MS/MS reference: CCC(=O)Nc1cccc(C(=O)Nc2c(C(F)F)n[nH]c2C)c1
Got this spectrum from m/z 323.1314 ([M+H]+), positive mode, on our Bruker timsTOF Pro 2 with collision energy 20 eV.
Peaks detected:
strong (>30%): 137.1083 227.0938 283.1232
medium (5-30%): 149.0716 176.0696 283.1167
Collision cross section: 193.5
